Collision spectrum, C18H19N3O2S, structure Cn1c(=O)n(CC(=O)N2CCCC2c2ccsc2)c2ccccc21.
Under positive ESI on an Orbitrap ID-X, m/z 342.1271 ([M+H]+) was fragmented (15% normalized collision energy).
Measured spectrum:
189.0660 999
342.1274 753
161.0711 346
154.0685 64
137.0420 58
